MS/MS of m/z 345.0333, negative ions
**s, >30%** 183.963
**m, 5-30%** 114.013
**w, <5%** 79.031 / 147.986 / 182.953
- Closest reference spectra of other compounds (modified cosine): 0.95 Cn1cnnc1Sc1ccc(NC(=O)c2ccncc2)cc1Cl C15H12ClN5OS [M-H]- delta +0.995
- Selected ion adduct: [M-H]-
- Formulas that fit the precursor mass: C14H11ClN6OS (+0.6 ppm), C9H15ClN2O10 (-2.7 ppm), C10H18O9S2 (+3.9 ppm), C9H17ClFN4O3PS (-7.4 ppm); 139 CHNOPSFCl formulas within 10 ppm
- Which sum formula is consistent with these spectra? C14H11ClN6OS
- For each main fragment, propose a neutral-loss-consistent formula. 183.963 C7H3ClNOS-, 147.986 C7H2NOS-, 114.013 C3H4N3S-, 79.031 C4H3N2-
- Moieties: amide, benzene ring, aryl chloride
- Please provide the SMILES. Cn1cnnc1Sc1ccc(NC(=O)c2cnccn2)cc1Cl
- Which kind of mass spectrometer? Bruker timsTOF Pro 2
- Collision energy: 60 eV
- CCS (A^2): 181.0
